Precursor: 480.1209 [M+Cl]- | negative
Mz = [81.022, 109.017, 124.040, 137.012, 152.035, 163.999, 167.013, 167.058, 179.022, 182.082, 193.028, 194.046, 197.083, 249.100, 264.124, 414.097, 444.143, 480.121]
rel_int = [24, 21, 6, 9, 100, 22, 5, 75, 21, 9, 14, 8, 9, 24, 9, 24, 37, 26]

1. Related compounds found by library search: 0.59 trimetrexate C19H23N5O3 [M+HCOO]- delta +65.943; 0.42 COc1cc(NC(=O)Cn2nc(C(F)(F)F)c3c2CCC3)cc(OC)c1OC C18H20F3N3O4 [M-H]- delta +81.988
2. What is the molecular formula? C21H24ClN5O4
3. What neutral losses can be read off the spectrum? ClH (hydrogen chloride) to 444.143
4. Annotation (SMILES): COc1cc(NC(=O)C2CCCN(c3nnc4ccc(Cl)cn34)C2)cc(OC)c1OC
5. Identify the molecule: 1-{6-CHLORO-[1,2,4]TRIAZOLO[4,3-A]PYRIDIN-3-YL}-N-(3,4,5-TRIMETHOXYPHENYL)PIPERIDINE-3-CARBOXAMIDE
6. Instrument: Orbitrap ID-X, MSn scans merged into one pseudo-MS2
7. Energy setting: NCE 15/20/40/60 merged
